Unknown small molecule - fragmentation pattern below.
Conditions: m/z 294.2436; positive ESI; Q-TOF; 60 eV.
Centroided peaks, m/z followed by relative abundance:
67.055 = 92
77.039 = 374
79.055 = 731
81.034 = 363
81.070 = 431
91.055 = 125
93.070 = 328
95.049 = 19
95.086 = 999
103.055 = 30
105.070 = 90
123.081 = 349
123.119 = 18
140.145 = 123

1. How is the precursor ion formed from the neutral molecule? [M+H]+
2. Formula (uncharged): C18H31NO2
3. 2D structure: COCCC1(CNC(=O)C2C3CCCCC32)CCCCC1
